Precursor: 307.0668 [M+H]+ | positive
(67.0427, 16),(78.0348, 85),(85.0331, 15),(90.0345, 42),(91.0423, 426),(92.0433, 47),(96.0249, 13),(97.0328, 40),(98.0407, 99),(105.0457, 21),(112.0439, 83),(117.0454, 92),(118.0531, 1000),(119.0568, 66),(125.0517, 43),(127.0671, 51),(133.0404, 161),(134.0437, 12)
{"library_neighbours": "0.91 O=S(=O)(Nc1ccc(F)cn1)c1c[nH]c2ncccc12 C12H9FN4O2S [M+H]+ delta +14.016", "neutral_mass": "306.0587", "candidate_formulas": "C13H11FN4O2S (+2.8 ppm), C8H12ClFN8S (+5.6 ppm), C12H15FO6S (+7.1 ppm); 74 CHNOPSFCl formulas within 10 ppm", "formula": "C13H11FN4O2S", "precursor_ion": "C13H12FN4O2S+", "fragments": "127.0671 C6H8FN2+; 118.0531 C7H6N2+; 98.0407 C5H5FN+", "rdbe": "10", "smiles": "CN(c1ncccc1F)S(=O)(=O)c1c[nH]c2ncccc12", "name": "N-(3-fluoropyridin-2-yl)-N-methyl-1H-pyrrolo[2,3-b]pyridine-3-sulfonamide", "instrument": "Bruker timsTOF Pro 2", "collision_energy": "60 eV", "ccs": "167.3"}
